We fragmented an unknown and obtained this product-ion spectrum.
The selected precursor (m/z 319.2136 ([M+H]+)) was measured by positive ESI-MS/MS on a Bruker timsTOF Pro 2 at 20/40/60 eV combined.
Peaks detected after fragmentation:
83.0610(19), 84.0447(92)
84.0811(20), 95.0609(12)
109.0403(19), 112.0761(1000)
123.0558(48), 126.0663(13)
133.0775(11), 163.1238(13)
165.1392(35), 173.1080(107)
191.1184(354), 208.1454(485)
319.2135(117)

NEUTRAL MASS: 318.2056
PRECURSOR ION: C17H27N4O2+
FRAGMENTS: 208.1454 C11H18N3O+, 191.1184 C11H15N2O+, 173.1080 C11H13N2+, 112.0761 C6H10NO+, 84.0447 C4H6NO+
FORMULA: C17H26N4O2
SMILES: CCN1CC(NC(=O)c2cn(C)nc2C2CCCCC2)CC1=O
